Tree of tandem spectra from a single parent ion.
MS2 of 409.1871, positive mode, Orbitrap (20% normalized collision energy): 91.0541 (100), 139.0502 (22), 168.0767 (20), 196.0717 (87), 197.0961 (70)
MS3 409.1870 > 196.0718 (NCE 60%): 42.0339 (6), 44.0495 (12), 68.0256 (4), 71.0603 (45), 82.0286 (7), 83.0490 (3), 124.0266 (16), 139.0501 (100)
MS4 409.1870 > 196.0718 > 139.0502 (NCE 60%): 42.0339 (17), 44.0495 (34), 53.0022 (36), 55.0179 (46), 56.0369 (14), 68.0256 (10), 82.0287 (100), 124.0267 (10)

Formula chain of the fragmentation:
C22H25N4O4+ -(C14H15NO)-> C8H10N3O3+ -(C2H3NO)-> C6H7N2O2+
Q: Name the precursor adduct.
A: [M+H]+
Q: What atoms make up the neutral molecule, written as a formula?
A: C22H24N4O4
Q: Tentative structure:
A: COc1nn(C)cc1C(=O)NCC(=O)NCc1ccc(OCc2ccccc2)cc1
